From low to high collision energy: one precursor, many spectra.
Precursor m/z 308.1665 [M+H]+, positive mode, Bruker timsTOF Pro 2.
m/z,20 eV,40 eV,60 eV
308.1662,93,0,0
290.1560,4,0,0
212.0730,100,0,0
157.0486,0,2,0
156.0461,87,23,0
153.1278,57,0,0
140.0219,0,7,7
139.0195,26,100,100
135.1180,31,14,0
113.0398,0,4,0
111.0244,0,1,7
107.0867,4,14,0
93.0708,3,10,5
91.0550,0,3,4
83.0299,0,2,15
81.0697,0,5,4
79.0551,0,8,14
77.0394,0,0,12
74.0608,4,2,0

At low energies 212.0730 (C10H11FNO3+) dominates the spectrum; 139.0195 (C7H4FO2+) does so at high energies.
Write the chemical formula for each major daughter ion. 212.0730 C10H11FNO3+; 156.0461 C7H7FNO2+; 153.1278 C10H17O+; 139.0195 C7H4FO2+; 83.0299 C5H4F+. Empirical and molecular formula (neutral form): C17H22FNO3. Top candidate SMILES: O=C(NC1CCOC2(CCCCC2)C1)c1ccc(O)cc1F.
